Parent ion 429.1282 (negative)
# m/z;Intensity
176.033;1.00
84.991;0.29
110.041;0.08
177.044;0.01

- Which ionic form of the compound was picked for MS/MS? [M+HCOO]-
- What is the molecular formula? C18H19F3N2O4
- Compound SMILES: COc1ccc(CCNC(=O)Nc2ccc(OC(F)(F)F)cc2)cc1OC
- Which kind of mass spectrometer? Bruker timsTOF Pro 2
- CE: 40 eV
- CCS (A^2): 194.6
